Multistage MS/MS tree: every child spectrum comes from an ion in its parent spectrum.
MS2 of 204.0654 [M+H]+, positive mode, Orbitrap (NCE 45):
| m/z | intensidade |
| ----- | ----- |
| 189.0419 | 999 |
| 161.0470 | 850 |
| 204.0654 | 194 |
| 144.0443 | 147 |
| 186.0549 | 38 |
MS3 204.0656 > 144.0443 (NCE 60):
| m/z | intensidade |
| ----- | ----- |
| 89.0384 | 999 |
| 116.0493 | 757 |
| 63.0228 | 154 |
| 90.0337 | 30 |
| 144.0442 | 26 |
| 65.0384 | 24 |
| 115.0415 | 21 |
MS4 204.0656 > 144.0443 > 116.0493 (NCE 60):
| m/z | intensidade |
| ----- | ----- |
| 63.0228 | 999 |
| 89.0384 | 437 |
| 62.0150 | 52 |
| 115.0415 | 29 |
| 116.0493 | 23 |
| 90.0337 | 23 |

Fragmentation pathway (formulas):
C11H10NO3+ -(C2H4O2)-> C9H6NO+ -(CO)-> C8H6N+
Neutral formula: C11H9NO3. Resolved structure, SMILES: COc1ccc(C(=O)O)c2cnccc12.
